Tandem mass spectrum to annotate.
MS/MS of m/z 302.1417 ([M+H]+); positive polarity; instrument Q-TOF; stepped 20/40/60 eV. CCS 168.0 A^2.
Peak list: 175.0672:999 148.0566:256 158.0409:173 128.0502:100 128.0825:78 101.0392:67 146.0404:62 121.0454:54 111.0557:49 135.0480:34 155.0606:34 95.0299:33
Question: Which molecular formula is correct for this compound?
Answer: C15H16FN5O
Question: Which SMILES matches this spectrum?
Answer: CCCc1nnc(NCc2c[nH]nc2-c2ccccc2F)o1
